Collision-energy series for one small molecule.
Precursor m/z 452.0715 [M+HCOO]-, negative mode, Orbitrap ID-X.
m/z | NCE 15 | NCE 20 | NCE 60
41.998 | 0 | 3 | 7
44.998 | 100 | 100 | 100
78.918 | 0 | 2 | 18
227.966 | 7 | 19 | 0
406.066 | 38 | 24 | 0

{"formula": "C19H22BrNO4", "smiles": "COc1ccc(Br)c(C(=O)NCC(OCCO)c2ccc(C)cc2)c1"}
